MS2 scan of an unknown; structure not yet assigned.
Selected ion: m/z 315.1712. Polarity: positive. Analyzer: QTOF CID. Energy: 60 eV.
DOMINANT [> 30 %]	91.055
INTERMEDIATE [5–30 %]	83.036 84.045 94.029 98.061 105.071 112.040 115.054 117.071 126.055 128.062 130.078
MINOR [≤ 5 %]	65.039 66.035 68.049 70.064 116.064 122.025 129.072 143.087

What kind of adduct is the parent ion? [M+H]+. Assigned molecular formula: C18H22N2O3. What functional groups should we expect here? amide, methoxy, benzene ring, pyrrolidine. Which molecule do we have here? 1-(3-benzylpyrrolidin-1-yl)-3-(3-methoxy-1,2-oxazol-5-yl)propan-1-one. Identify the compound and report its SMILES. COc1cc(CCC(=O)N2CCC(Cc3ccccc3)C2)on1.
